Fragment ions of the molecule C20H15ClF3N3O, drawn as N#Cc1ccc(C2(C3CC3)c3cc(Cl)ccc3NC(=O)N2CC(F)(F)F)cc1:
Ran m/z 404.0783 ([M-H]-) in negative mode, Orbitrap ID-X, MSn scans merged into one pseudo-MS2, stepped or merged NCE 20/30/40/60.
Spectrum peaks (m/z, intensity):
dominant: 316.0632 344.0580 364.0641. intermediate: 317.0472 151.9907 41.9983 404.0771 102.0347 289.0526 343.0502 280.0869. minor: 251.0372 116.0141 314.0477 316.0270 315.0557 288.0449 279.0791 281.0709.
